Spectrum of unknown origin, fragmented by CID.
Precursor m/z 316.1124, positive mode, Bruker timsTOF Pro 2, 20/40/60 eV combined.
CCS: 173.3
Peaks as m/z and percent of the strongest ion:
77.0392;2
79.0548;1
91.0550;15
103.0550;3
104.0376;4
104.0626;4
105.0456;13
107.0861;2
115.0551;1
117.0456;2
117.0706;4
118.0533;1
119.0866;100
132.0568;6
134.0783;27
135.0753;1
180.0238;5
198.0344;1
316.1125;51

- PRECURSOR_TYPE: [M+H]+
- Anyone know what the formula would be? C16H17N3O2S
- Inferred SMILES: Cc1ccc(CS(=O)(=O)NCc2cncc(C#N)c2)cc1C
